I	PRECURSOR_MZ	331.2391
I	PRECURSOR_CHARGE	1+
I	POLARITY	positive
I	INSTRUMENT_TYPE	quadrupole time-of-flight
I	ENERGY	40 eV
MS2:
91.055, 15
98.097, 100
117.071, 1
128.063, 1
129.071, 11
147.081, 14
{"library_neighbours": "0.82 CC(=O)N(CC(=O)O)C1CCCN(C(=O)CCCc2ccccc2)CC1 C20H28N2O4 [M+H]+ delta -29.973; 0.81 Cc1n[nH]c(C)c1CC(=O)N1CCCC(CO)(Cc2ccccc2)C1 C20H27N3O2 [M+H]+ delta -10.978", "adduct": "[M+H]+", "candidate_formulas": "C19H35ClO2 (-2.2 ppm), C20H30N2O2 (+3.3 ppm), C13H27FN8O (+8.0 ppm); 13 CHNOPSFCl formulas within 10 ppm", "formula": "C20H30N2O2", "fragments": "147.081 C10H11O+; 98.097 C6H12N+; 91.055 C7H7+", "diagnostic_ions": "91.055 = benzyl/tropylium", "smiles": "O=C(CCCc1ccccc1)N1CCC(CN2CCOCC2)CC1"}
